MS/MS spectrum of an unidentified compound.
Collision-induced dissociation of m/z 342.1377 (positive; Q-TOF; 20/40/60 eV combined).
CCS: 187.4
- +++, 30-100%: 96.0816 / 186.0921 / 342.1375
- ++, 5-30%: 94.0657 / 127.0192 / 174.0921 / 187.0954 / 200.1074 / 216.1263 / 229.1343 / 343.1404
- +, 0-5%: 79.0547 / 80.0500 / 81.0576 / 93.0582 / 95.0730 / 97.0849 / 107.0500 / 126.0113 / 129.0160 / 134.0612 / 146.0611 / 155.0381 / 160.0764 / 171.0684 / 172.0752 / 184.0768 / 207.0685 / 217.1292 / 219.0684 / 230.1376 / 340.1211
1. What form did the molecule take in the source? [M+H]+
2. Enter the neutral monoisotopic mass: 341.1295
3. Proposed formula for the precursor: C19H21ClN3O+
4. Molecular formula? C19H20ClN3O
5. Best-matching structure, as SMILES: Cc1cccc2nc(C3CCN(Cc4ncccc4Cl)CC3)oc12
